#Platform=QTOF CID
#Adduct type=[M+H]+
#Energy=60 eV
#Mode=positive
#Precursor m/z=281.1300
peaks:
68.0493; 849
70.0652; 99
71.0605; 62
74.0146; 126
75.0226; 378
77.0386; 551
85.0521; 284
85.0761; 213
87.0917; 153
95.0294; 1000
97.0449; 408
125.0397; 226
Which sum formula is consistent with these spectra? C14H17FN2O3. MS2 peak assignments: 95.0294 C6H4F+; 77.0386 C6H5+; 68.0493 C4H6N+. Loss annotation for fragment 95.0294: C8H14N2O3. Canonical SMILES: CC(=O)N1CCN(C(=O)COc2ccccc2F)CC1.
